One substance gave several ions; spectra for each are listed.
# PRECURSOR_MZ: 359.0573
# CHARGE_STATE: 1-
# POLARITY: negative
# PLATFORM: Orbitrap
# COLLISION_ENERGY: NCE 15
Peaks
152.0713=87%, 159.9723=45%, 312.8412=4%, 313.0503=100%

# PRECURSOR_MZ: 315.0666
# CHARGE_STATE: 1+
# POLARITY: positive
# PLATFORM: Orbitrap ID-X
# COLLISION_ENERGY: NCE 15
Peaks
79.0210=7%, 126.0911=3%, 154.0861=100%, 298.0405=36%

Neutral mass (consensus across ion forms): 314.0591 from 359.0573 as [M+HCOO]-, 314.0593 from 315.0666 as [M+H]+
State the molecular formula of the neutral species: C14H16Cl2N2O2. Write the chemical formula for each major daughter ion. from the [M+HCOO]- precursor, 313.0503 C14H15Cl2N2O2-; 159.9723 C6H4Cl2N-; 152.0713 C8H10NO2-. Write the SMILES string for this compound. NC(=O)C1CCCCC1C(=O)Nc1ccc(Cl)c(Cl)c1. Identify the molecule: Lu AF21934.
